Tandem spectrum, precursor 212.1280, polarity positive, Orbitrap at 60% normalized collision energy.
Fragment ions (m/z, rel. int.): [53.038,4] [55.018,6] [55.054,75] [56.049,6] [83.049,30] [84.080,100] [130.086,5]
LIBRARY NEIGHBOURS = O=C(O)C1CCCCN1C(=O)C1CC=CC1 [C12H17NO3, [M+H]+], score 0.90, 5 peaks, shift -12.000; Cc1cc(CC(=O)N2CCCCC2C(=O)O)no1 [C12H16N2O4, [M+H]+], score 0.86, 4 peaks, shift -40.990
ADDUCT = [M+H]+
CANDIDATE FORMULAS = C9H19F2NS (+0.5 ppm), C11H17NO3 (-0.6 ppm), C6H18ClN5O (+3.5 ppm), C5H18N5O2P (+4.3 ppm)
FORMULA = C11H17NO3
PRECURSOR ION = C11H18NO3+
DIAGNOSTIC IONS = 84.080 = tetrahydropyridinium (piperidine type)
SMILES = CC1CC1C(=O)N1CCCCC1C(=O)O
NAME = 1-(2-methylcyclopropanecarbonyl)piperidine-2-carboxylic acid
